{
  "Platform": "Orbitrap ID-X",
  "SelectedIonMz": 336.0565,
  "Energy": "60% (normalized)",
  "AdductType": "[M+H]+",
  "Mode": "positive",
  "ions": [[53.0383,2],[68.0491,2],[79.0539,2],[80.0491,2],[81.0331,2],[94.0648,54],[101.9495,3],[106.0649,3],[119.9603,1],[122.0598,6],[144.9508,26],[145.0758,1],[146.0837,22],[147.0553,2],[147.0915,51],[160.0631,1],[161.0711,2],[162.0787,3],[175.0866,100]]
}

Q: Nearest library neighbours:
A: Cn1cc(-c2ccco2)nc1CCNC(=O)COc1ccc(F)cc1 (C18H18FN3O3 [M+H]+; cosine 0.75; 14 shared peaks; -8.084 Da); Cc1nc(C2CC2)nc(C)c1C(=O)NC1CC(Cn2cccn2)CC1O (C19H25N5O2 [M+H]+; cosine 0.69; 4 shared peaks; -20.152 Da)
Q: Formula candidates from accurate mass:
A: C14H14N3O3PS (-0.4 ppm), C13H16ClFNO4P (+0.8 ppm), C15H14ClN3O2S (-0.9 ppm), C10H17ClF3N3S2 (-3.7 ppm), C14H3F2N9 (+3.8 ppm); 46 CHNOPSFCl formulas within 5 ppm
Q: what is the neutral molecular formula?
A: C15H14ClN3O2S
Q: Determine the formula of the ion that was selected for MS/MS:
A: C15H15ClN3O2S+
Q: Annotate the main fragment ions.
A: 175.0866 C10H11N2O+, 147.0915 C9H11N2+, 146.0837 C9H10N2+, 144.9508 C5H2ClOS+, 94.0648 C6H8N+
Q: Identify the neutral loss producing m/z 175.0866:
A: C5H4ClNOS
Q: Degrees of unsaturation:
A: 10
Q: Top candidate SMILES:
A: Cn1cc(-c2ccco2)nc1CCNC(=O)c1ccc(Cl)s1
